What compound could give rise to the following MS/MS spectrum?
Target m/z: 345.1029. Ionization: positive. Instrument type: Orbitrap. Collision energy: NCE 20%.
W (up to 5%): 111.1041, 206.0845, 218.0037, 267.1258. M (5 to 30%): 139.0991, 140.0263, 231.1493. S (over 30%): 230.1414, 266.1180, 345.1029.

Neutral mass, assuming [M+H]+: 345.1029 - 1.0073 = 344.0956 Da.
formula_candidates=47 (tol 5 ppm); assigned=C15H21ClN2O3S; error=-1.5 ppm; rdbe=6
Given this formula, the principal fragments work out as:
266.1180 C14H19ClN2O+, loss of CH3O2S
231.1493 C14H19N2O+, loss of CH3ClO2S
230.1414 C14H18N2O+, loss of CH4ClO2S
140.0263 C7H7ClN+, loss of C8H15NO3S
139.0991 C8H13NO+, loss of C7H9ClNO2S
Structure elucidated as CC1CCN(C(=O)CN(c2ccccc2Cl)S(C)(=O)=O)CC1; its formula is C15H21ClN2O3S.
Be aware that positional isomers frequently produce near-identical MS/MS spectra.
